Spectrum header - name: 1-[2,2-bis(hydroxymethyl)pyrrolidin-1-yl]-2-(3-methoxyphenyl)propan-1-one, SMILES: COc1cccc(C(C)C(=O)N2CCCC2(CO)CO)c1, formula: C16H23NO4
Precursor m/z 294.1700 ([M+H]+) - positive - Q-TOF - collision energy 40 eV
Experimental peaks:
{"ions": [[77.040,4,"C6H5+"],[79.055,7,"C6H7+"],[84.082,5,"C5H10N+"],[96.082,29,"C6H10N+"],[103.055,8,"C8H7+"],[105.071,35,"C8H9+"],[114.092,13,"C6H12NO+"],[120.058,7,"C8H8O+"],[132.103,7,"C6H14NO2+"],[135.081,100,"C9H11O+"],[202.123,3,"C13H16NO+"],[276.160,20,"C16H22NO3+"]]}
